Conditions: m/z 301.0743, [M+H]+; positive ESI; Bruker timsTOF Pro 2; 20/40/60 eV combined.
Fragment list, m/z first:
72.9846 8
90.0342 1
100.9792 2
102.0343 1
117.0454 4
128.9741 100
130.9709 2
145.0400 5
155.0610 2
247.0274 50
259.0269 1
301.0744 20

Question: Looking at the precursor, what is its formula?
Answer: C16H14ClN2O2+
Question: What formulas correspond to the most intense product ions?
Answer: 247.0274 C12H8ClN2O2+, 128.9741 C5H2ClO2+, 72.9846 C3H2Cl+
Question: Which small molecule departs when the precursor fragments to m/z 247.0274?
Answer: C4H6
Question: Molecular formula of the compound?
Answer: C16H13ClN2O2
Question: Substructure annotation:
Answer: amide; nitrile; benzene ring; furan; aryl chloride
Question: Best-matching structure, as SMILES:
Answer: N#Cc1cccc(N(C(=O)c2ccc(Cl)o2)C2CCC2)c1
Question: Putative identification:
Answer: 5-chloro-N-(3-cyanophenyl)-N-cyclobutylfuran-2-carboxamide
